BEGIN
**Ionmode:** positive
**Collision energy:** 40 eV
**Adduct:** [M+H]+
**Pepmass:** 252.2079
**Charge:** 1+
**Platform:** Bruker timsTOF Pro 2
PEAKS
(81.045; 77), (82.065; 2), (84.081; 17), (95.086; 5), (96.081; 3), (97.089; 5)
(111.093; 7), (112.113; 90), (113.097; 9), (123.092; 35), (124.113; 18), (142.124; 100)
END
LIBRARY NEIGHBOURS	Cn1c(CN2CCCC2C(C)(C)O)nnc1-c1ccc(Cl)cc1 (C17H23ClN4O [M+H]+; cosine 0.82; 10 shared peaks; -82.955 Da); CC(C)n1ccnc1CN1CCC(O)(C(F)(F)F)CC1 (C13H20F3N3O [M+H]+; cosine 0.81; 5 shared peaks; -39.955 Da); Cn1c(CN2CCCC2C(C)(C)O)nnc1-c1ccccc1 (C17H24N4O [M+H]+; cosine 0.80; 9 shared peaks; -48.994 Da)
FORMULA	C14H25N3O
SMILES	CC(C)n1ccnc1CN1CCCC1C(C)(C)O
NAME	2-(1-{[1-(propan-2-yl)-1H-imidazol-2-yl]methyl}pyrrolidin-2-yl)propan-2-ol
